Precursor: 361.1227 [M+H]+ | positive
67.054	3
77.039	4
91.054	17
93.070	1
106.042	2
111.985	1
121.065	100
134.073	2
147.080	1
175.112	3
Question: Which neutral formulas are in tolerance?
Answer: C18H20N2O4S (+2.9 ppm), C15H18F2N2O6 (+5.9 ppm), C17H23F2O2PS (+8.3 ppm); 106 CHNOPSFCl formulas within 10 ppm
Question: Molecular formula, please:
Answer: C18H20N2O4S
Question: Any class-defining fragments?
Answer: 77.039 = phenyl
Question: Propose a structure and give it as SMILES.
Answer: COc1cccc(C2(C(=O)NCc3nc(C(=O)O)cs3)CCCC2)c1
Question: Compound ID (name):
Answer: 2-({[1-(3-methoxyphenyl)cyclopentyl]formamido}methyl)-1,3-thiazole-4-carboxylic acid
Question: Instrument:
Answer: Bruker timsTOF Pro 2
Question: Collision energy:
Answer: 60 eV
Question: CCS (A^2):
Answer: 186.2
